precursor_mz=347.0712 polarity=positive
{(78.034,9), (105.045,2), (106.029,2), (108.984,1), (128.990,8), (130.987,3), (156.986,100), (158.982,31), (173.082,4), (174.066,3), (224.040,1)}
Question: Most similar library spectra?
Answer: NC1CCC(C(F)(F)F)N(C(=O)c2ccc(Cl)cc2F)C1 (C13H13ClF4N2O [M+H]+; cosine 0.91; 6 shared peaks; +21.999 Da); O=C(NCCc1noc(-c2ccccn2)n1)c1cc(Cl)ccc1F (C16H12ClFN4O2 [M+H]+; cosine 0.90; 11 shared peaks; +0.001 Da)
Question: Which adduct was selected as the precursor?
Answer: [M+H]+
Question: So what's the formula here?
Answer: C16H12ClFN4O2
Question: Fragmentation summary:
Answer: 173.082 C9H9N4+, 156.986 C7H3ClFO+, 128.990 C6H3ClF+, 78.034 C5H4N+
Question: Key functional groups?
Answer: amide; benzene ring; pyridine; aryl fluoride; aryl chloride
Question: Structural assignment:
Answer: O=C(NCCc1noc(-c2ccccn2)n1)c1ccc(Cl)cc1F
Question: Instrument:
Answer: Bruker timsTOF Pro 2
Question: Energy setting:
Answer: 40 eV
Question: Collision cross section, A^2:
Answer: 176.2
